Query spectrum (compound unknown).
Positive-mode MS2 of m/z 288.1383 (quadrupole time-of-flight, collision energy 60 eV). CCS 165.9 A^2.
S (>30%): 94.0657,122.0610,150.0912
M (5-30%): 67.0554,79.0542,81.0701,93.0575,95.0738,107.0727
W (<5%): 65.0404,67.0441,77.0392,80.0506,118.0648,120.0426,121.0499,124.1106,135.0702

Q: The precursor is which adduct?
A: [M+H]+
Q: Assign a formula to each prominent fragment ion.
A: 150.0912 C9H12NO+, 122.0610 C7H8NO+, 107.0727 C7H9N+, 94.0657 C6H8N+, 79.0542 C6H7+
Q: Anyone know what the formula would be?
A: C12H21N3O3S
Q: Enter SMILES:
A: CCn1c(C)cc(C(=O)NCC(C)S(N)(=O)=O)c1C
